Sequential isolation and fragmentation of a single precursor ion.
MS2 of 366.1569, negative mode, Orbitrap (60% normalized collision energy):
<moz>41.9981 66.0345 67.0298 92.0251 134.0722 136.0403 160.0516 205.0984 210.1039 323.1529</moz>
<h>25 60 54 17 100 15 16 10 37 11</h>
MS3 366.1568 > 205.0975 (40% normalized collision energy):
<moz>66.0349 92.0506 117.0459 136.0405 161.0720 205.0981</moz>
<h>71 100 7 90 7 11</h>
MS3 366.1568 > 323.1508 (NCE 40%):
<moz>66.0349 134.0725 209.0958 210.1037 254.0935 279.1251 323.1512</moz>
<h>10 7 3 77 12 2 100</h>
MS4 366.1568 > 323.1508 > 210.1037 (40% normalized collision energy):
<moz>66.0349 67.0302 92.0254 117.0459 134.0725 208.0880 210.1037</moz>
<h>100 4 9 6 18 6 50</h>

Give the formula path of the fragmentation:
C19H20N5O3- -(C8H7N3O)-> C11H13N2O2-
C19H20N5O3- -(CHNO)-> C18H19N4O2- -(C5H7NO2)-> C13H12N3-
1. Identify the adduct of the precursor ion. [M-H]-
2. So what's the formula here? C19H21N5O3
3. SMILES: Nc1nc(C2CC2)ncc1C(=O)Nc1cccc(C(=O)N2CCOCC2)c1
